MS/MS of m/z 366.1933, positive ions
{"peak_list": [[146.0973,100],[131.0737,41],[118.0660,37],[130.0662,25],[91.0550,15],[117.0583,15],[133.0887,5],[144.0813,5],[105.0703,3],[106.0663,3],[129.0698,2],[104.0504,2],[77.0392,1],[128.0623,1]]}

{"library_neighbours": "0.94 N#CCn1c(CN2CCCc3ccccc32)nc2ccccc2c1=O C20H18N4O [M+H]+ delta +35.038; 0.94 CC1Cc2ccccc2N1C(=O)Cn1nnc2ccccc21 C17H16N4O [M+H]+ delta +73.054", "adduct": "[M+H]+", "formula": "C20H23N5O2", "fragments": "146.0973 C10H12N+; 144.0813 C10H10N+; 133.0887 C9H11N+; 131.0737 C9H9N+; 130.0662 C9H8N+; 118.0660 C8H8N+; 117.0583 C8H7N+; 91.0550 C7H7+", "smiles": "Cc1nc(C#N)c(N2CCN(C(=O)CN3CCCc4ccccc43)CC2)o1", "name": "2-methyl-5-{4-[2-(1,2,3,4-tetrahydroquinolin-1-yl)acetyl]piperazin-1-yl}-1,3-oxazole-4-carbonitrile", "instrument": "Bruker timsTOF Pro 2", "collision_energy": "60 eV", "ccs": "186.2"}
